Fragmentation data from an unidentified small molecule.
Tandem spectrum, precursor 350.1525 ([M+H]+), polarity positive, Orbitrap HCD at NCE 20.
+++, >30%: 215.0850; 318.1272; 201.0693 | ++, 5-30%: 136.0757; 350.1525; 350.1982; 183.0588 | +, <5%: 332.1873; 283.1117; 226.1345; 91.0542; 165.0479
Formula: C17H23N3O3S
Smiles: CC(C)Cc1sc(NC(=O)CCCn2cccc2)nc1C(=O)OC
